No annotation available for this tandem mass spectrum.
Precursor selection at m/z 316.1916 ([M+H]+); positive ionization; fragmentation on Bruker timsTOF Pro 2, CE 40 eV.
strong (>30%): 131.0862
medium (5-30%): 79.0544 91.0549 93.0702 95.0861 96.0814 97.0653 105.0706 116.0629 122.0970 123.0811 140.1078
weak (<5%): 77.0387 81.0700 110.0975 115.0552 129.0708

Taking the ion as [M+H]+, the neutral mass is 316.1916 - 1.0073 = 315.1843 Da.
There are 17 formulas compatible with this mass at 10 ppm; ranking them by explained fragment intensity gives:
C19H25NO3 +2.8 ppm, 100%
C12H25N7OS +0.6 ppm, 96%
C13H26N5O2P +6.1 ppm, 96%
In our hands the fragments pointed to C19H25NO3: +2.8 ppm, RDBE 8.
Which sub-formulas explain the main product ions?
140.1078 C8H14NO+, loss of C11H12O2
131.0862 C10H11+, loss of C9H15NO3
123.0811 C8H11O+, loss of C11H15NO2
122.0970 C8H12N+, loss of C11H14O3
116.0629 C9H8+, loss of C10H18NO3
105.0706 C8H9+, loss of C11H17NO3
95.0861 C7H11+, loss of C12H15NO3
93.0702 C7H9+, loss of C12H17NO3
91.0549 C7H7+, loss of C12H19NO3; benzyl/tropylium
So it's O=C(Cc1cccc(C2CC2)c1)NC1CC(O)C12CCOCC2, which fits C19H25NO3.
